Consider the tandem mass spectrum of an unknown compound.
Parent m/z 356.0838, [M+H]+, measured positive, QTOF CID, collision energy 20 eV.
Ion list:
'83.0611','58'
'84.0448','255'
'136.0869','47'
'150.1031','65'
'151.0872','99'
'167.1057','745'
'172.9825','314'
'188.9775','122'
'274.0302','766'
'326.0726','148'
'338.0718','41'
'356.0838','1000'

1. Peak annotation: 274.0302 C11H13ClNO3S+; 172.9825 C7H6ClOS+; 84.0448 C4H6NO+
2. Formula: C15H18ClN3O3S
3. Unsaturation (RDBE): 8
4. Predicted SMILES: Cc1cc(Cl)ccc1S(=O)(=O)NC1CCOC1c1cnn(C)c1
5. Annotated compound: 4-chloro-2-methyl-N-[(2R,3S)-2-(1-methyl-1H-pyrazol-4-yl)oxolan-3-yl]benzene-1-sulfonamide
